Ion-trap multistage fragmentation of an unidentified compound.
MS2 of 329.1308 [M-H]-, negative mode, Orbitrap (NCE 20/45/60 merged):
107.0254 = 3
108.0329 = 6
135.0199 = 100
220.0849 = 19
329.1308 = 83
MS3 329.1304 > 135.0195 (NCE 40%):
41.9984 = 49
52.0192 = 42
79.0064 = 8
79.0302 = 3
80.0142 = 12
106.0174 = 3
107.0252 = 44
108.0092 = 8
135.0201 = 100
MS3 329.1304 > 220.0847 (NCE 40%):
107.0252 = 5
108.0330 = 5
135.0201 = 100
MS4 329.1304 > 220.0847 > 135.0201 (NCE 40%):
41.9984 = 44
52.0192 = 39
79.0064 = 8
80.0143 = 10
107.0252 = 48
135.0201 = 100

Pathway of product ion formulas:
C18H18FN2O3- -(C12H15FO)-> C6H3N2O2-
C18H18FN2O3- -(C7H6F)-> C11H12N2O3- -(C5H9O)-> C6H3N2O2-
FORMULA: C18H19FN2O3
SMILES: O=C(Nc1ccc(=O)n(Cc2cccc(F)c2)c1)C1CCCOC1
